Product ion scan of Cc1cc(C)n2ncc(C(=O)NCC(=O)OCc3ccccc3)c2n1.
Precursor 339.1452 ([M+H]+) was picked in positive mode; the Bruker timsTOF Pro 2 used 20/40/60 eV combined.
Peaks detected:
mz_array: [174.0667, 91.0545, 146.0718, 238.1341, 119.0608]
intensity_array: [1.00, 0.36, 0.05, 0.04, 0.02]
CCS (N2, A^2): 185.8
